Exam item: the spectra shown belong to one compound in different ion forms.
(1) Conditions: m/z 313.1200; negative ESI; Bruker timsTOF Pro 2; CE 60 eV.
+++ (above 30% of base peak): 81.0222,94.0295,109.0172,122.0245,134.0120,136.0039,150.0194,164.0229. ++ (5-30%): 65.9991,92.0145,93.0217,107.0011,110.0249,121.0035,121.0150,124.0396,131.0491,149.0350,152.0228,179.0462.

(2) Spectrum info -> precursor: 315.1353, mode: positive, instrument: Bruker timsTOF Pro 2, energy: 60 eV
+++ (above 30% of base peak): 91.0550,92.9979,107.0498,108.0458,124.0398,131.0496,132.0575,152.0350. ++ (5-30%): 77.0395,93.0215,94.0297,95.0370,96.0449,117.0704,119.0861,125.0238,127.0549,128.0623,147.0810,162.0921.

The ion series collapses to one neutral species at 314.1273 from 313.1200 as [M-H]-; 314.1280 from 315.1353 as [M+H]+.
{"formula": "C17H18N2O4", "fragments": "from the [M-H]- precursor, 164.0229 C7H4N2O3-, 150.0194 C7H4NO3-, 122.0245 C6H4NO2-, 109.0172 C5H3NO2-, 81.0222 C4H3NO-", "smiles": "COc1cc(=O)[nH]cc1C(=O)N1CCCC1c1ccc(O)cc1"}
